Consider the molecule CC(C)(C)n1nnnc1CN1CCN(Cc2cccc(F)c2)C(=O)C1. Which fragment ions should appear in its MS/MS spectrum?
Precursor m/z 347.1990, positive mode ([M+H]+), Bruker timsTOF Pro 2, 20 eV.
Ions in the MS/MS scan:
Large (> 30 %): 221.109 291.137
Medium (5–30 %): 193.114 263.142 347.198
Small (≤ 5 %): 209.108
Ion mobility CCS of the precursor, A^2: 191.8
